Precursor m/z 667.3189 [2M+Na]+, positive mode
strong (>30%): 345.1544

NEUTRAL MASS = 322.1641
FORMULA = C15H22N4O4
INSTRUMENT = Bruker timsTOF Pro 2
COLLISION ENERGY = 20 eV
CCS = 234.7
